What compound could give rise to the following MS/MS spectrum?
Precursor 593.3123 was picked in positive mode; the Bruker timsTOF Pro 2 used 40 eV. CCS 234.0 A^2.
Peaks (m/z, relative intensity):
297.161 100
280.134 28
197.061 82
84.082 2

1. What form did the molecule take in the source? [2M+H]+
2. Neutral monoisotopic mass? 296.1525
3. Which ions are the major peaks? 297.161 C18H21N2O2+; 280.134 C18H18NO2+; 197.061 C13H9O2+
4. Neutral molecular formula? C18H20N2O2
5. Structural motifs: amide, primary amine, benzene ring, piperidine
6. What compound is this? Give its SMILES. NC1CCCN(C(=O)c2ccccc2Oc2ccccc2)C1
